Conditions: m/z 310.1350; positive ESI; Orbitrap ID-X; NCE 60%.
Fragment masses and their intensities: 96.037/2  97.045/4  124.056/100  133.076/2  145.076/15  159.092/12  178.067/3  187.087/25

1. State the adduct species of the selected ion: [M+H]+
2. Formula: C18H16FN3O
3. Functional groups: lactam, benzene ring, imidazole, aryl fluoride
4. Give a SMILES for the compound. Cn1c(C2CC(=O)N(c3ccc(F)cc3)C2)nc2ccccc21
